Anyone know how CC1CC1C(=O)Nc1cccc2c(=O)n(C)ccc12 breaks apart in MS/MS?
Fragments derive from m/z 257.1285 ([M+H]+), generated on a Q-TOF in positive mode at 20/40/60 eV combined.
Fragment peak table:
[83.0501, 13%],[106.0659, 6%],[131.0630, 3%],[132.0688, 2%]
[134.0606, 7%],[160.0639, 6%],[173.0711, 2%],[174.0800, 3%]
[175.0874, 44%],[201.0666, 8%],[257.1292, 100%]
Ion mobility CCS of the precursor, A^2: 162.1
